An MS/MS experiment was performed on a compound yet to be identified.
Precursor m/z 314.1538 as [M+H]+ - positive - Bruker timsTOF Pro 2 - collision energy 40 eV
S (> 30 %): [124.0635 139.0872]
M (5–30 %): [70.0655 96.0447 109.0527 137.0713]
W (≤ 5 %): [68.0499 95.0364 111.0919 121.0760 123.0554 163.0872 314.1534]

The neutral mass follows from [M+H]+ as 314.1538 - 1.0073 = 313.1465 Da.
Accurate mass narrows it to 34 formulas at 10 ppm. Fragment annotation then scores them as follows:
C12H17F2N7O +0.8 ppm, 100%
C14H21ClFN5 -1.4 ppm, 100%
C14H23N3O3S +1.6 ppm, 100%
C15H16FN7 +4.5 ppm, 100%
C12H20FN7S -6.3 ppm, 100%
Coverage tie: C14H23N3O3S and C15H16FN7. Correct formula C14H23N3O3S, mass error +1.6 ppm, RDBE 5.
Reading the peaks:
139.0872 C7H11N2O+, loss of C7H13NO2S
124.0635 C6H8N2O+, loss of C8H16NO2S
109.0527 C6H7NO+, loss of C8H17N2O2S
96.0447 C5H6NO+, loss of C9H18N2O2S
70.0655 C4H8N+, loss of C10H16N2O3S; pyrrolinium (proline/pyrrolidine immonium)
Product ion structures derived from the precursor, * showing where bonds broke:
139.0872 *Oc1cccnc1N(C)C
96.0447 *Oc1cccnc1*
70.0655 *C1CCN(*)C1
In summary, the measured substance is c1ccnc(N(C)C)c1OC1CCN(S(=O)(=O)CCC)C1, of composition C14H23N3O3S.
